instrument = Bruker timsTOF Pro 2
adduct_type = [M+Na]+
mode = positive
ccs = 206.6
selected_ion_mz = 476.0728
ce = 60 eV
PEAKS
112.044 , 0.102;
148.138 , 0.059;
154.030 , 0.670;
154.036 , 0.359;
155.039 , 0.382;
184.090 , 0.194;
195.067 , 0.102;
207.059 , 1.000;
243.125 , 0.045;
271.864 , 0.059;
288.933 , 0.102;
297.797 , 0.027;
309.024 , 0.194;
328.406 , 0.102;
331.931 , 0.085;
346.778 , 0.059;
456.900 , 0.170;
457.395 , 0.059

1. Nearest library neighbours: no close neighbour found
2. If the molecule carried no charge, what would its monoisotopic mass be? 453.0828
3. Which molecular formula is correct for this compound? C19H20FN3O5S2
4. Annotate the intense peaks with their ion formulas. 207.059 C10H11N2OS+
5. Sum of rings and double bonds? 11
6. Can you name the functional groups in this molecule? ester; sulfonamide; benzene ring; thiophene; pyrimidine; aryl fluoride
7. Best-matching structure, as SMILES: c1ccc(S(=O)(=O)NCCC(=O)OC(C)c2nc3sc(C)c(C)c3c(=O)[nH]2)c(F)c1
